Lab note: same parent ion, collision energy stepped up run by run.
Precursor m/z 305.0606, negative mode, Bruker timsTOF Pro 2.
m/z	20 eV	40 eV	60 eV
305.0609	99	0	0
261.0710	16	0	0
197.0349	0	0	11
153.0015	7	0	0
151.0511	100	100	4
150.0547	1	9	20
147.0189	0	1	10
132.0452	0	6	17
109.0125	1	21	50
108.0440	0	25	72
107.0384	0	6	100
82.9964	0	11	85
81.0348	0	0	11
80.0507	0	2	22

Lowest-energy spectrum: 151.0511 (C7H7N2O2-) on top. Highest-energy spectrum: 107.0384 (C6H5NO-) on top.
State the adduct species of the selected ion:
[M-H]-
Note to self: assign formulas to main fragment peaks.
261.0710 C13H13N2O2S-, 151.0511 C7H7N2O2-, 150.0547 C8H8NO2-, 109.0125 C6H5S-, 108.0440 C6H6NO-, 107.0384 C6H5NO-, 82.9964 C4H3S-, 80.0507 C5H6N-
Provide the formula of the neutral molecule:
C14H14N2O4S
Molecular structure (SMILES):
C(CC(=O)O)(NC(=O)c1ccc(=O)n(C)c1)c1cccs1
Common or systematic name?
3-[(1-methyl-6-oxo-1,6-dihydropyridin-3-yl)formamido]-3-(thiophen-2-yl)propanoic acid
